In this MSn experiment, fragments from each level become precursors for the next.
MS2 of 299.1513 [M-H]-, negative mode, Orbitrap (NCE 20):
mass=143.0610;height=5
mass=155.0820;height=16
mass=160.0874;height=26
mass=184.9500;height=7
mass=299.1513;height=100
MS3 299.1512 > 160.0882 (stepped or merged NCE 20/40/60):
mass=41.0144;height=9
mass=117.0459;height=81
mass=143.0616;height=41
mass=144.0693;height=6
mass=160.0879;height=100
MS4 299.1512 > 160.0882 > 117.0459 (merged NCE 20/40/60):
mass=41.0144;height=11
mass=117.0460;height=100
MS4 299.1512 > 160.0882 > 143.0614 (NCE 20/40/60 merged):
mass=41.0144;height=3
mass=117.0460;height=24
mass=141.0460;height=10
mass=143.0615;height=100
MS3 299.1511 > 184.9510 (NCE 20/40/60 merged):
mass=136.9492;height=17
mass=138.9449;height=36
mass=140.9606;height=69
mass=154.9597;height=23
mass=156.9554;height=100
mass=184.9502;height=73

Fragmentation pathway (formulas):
C16H19N4O2- -(C7H9NO2)-> C9H10N3- -(C2H5N)-> C7H5N2-
C16H19N4O2- -(C7H9NO2)-> C9H10N3- -(H3N)-> C9H7N2-
Q: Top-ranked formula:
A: C16H20N4O2
Q: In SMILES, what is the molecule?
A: CC(NC(=O)C1CCN(C)C(=O)C1)c1nc2ccccc2[nH]1
